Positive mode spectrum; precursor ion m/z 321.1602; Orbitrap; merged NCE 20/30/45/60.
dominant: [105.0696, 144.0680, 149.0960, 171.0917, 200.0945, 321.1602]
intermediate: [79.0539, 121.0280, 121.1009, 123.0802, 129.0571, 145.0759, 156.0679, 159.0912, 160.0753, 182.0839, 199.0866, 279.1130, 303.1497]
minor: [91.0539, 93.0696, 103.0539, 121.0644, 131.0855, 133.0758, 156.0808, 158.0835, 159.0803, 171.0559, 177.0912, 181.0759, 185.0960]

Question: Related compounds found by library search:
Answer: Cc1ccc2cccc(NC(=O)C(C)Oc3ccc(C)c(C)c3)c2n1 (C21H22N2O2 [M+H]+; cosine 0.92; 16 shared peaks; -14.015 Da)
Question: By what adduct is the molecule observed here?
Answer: [M+H]+
Question: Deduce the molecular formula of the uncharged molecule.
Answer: C20H20N2O2
Question: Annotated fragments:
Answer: 171.0917 C11H11N2+; 149.0960 C10H13O+; 144.0680 C9H8N2+
Question: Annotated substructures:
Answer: amide; benzene ring; pyridine
Question: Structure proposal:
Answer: c1(C)cc(C)ccc1OC(C)C(=O)Nc1cccc2cccnc12
